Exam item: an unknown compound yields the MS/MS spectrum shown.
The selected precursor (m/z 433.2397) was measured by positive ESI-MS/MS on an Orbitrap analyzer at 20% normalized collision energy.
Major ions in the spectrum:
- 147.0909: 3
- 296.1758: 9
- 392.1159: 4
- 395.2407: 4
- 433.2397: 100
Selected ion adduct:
[M+H]+
Can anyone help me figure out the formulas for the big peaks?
296.1758 C18H22N3O+, 147.0909 C9H11N2+
Interpret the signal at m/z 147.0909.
C9H11N2+
MolecularFormula:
C26H29FN4O
Which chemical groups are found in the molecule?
amide; aniline nitrogen; benzene ring; pyridine; piperazine; aryl fluoride
Structure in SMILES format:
O=C(NC1CCCCC1)c1ccc2ccnc(N3CCN(c4ccccc4F)CC3)c2c1
